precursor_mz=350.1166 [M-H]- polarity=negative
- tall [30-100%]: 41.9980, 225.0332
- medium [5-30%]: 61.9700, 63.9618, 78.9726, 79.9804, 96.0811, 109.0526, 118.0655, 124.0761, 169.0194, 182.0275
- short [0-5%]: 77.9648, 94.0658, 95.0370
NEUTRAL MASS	351.1253
FORMULA	C16H21N3O4S
FRAGMENTS	225.0332 C9H9N2O3S-; 182.0275 C8H8NO2S-; 169.0194 C7H7NO2S-; 124.0761 C7H10NO-; 118.0655 C8H8N-; 109.0526 C6H7NO-; 79.9804 H2NO2S-; 41.9980 CNO-
CLASS	Benzenoids > Benzene and substituted derivatives > Benzenesulfonamides
SMILES	CCC1=C(C)CN(C(=O)NCCc2ccc(S(N)(=O)=O)cc2)C1=O
INSTRUMENT	Orbitrap ID-X
COLLISION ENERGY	60% (normalized)
